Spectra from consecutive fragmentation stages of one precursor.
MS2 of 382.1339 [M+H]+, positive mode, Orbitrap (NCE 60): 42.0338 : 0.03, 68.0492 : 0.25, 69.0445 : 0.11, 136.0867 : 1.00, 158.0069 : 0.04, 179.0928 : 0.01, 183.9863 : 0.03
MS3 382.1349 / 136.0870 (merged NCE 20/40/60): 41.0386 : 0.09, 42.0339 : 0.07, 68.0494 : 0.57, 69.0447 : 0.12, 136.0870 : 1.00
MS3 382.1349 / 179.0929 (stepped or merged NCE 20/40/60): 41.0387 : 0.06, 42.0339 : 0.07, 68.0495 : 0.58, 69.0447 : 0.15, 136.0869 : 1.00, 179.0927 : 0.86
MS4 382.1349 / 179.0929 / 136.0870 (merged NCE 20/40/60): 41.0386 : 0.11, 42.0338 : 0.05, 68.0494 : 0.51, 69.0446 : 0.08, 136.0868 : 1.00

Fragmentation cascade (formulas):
C16H21FN5O3S+, minus C9H11FN2O3S gives C7H10N3+
C16H21FN5O3S+, minus C8H10FNO2S gives C8H11N4O+, minus CHNO gives C7H10N3+
1. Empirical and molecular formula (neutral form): C16H20FN5O3S
2. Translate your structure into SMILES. CCS(=O)(=O)c1cc(F)ccc1NC(=O)NC1CCCn2nc(C)nc21
